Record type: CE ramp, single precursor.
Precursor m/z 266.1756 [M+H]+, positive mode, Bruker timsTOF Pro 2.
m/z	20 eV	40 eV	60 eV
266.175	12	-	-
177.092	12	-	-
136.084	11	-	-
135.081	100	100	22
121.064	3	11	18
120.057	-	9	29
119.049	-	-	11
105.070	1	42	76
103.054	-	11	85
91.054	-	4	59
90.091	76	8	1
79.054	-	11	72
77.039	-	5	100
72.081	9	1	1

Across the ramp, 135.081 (C9H11O+) is the base peak at the low end and 77.039 (C6H5+) at the high end.
{"formula": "C15H23NO3", "smiles": "CCC(CO)NC(=O)CC(C)c1cccc(OC)c1"}
